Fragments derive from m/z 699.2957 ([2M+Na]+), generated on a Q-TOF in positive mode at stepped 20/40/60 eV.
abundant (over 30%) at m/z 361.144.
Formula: C19H19FN4O
